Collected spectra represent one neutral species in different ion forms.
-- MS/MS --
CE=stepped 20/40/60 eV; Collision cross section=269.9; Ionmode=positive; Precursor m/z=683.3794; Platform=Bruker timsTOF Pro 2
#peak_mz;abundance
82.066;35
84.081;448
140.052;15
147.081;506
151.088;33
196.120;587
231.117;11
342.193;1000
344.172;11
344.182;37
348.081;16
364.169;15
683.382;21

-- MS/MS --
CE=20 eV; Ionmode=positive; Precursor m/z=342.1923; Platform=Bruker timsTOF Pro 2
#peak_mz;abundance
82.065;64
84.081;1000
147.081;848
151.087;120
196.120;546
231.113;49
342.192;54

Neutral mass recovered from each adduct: 341.1861 from 683.3794 as [2M+H]+; 341.1850 from 342.1923 as [M+H]+.
FORMULA: C18H23N5O2
FRAGMENTS: from the [2M+H]+ precursor, 342.193 C18H24N5O2+, 196.120 C8H14N5O+, 147.081 C10H11O+, 84.081 C5H10N+, 82.066 C5H8N+
SMILES: COc1cccc2c1CCC2NC(=O)c1cn(C2CCNCC2)nn1
